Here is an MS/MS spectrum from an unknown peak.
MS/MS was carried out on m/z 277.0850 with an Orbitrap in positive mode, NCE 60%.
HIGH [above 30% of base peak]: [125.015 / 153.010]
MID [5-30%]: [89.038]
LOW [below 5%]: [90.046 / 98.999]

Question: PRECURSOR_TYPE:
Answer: [M+H]+
Question: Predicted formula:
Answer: C13H13ClN4O
Question: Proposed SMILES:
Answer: Cc1cccc(C(=O)N2CCn3cnnc3C2)c1Cl
